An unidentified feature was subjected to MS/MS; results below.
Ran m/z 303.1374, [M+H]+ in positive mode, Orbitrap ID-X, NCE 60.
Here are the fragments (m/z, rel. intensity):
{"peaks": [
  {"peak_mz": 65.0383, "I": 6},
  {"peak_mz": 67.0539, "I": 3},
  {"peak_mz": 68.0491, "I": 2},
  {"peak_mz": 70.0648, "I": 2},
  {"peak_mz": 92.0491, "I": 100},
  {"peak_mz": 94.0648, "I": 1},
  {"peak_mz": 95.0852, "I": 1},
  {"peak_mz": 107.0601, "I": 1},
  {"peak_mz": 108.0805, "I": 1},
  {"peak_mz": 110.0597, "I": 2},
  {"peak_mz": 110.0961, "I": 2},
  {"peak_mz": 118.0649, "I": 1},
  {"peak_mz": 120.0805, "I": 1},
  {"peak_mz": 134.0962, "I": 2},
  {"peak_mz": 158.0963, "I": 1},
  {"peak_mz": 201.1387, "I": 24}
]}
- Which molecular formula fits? C16H19ClN4
- SMILES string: Clc1cnn(C2CC3CCC(C2)N3Cc2cccnc2)c1
